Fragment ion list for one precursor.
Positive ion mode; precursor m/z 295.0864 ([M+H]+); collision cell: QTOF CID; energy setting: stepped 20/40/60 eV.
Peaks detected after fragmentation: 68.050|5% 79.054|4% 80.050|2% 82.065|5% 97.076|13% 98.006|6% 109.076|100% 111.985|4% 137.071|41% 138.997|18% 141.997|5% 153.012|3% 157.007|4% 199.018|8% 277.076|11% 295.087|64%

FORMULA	C12H14N4O3S
SMILES	Cc1cc(C)n(CC(=O)NCc2nc(C(=O)O)cs2)n1
